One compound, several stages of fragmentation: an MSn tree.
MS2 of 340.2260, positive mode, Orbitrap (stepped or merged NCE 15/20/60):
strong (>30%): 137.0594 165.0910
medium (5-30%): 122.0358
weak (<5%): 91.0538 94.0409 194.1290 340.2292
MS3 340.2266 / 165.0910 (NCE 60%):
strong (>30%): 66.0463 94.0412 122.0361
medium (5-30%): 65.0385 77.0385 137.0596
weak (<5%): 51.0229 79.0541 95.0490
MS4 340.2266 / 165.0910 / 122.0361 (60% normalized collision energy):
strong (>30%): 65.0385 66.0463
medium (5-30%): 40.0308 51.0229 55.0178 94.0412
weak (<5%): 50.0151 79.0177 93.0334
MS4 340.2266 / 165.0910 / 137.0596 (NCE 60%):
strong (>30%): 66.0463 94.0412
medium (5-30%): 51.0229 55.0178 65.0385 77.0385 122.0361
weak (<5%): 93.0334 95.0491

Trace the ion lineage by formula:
C22H30NO2+, minus C12H17N gives C10H13O2+, minus C3H7 gives C7H6O2+
C22H30NO2+, minus C12H17N gives C10H13O2+, minus C2H4 gives C8H9O2+
Adduct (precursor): [M+H]+. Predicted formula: C22H29NO2. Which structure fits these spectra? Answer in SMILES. CCOc1ccc(CNCC2(c3ccccc3)CCCC2)cc1OC.
